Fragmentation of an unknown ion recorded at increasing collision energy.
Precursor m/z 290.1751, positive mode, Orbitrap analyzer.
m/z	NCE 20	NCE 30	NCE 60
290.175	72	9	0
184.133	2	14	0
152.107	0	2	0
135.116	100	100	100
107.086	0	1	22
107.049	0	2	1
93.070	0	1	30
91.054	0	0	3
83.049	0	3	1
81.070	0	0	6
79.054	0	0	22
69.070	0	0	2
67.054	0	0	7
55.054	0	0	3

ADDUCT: [M+H]+
FRAGMENTS: 135.116 C10H15+; 107.086 C8H11+; 93.070 C7H9+; 79.054 C6H7+
FORMULA: C17H23NO3
SMILES: COCc1ccc(C(=O)NC23CC4CC(CC(C4)C2)C3)o1
